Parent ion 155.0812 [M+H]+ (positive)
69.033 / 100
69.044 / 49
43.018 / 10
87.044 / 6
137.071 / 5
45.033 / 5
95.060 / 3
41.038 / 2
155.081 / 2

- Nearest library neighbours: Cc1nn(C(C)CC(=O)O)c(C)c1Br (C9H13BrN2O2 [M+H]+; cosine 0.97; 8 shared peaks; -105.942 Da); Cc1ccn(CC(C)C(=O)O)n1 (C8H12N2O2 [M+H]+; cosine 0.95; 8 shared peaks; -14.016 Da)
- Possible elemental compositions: C7H10N2O2 (-2.0 ppm)
- Proposed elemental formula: C7H10N2O2
- Which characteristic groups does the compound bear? carboxylic acid; pyrazole
- 2D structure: c1ccnn1C(C)CC(=O)O
- Compound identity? 3-(1H-Pyrazol-1-yl)butanoic acid
- Which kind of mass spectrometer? Orbitrap ID-X
- Which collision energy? 30% (normalized)
